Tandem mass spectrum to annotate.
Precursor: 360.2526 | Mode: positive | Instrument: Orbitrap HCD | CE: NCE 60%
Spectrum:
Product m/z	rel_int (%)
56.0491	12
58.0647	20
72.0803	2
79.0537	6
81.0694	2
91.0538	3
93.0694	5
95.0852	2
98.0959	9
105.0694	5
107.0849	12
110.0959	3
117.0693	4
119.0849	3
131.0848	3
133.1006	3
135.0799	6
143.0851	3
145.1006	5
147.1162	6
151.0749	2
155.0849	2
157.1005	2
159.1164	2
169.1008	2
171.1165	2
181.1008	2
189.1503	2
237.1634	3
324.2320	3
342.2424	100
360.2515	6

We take [M+H]+, so the intact neutral weighs 360.2526 - 1.0073 = 359.2453 Da.
Entry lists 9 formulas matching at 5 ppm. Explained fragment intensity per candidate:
C16H34N5O2P +0.9 ppm, 44%
C12H31F2N7O3 -0.9 ppm, 54%
C22H33NO3 -2.0 ppm, 97%
C15H30FN7O2 +2.3 ppm, 44%
C15H33N7OS -3.9 ppm, 86%
Most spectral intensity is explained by C22H33NO3; it sits at -2.0 ppm with RDBE 7.
Identify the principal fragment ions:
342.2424 C22H32NO2+, loss of water (H2O)
135.0799 C9H11O+, loss of C13H23NO2
107.0849 C8H11+, loss of C14H23NO3
98.0959 C6H12N+, loss of C16H22O3
79.0537 C6H7+, loss of C16H27NO3
58.0647 C3H8N+, loss of C19H26O3
56.0491 C3H6N+, loss of C19H28O3
Possible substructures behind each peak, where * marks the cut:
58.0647 *CN(*)CC
56.0491 *CN(*)CC
Class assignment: Prenol lipids
Everything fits 12-epi-Napelline, C22H33NO3, SMILES C=C1C2CC3(C1O)C1CC4C5(C)CCC(O)C4(C1N(CC)C5)C3CC2O.
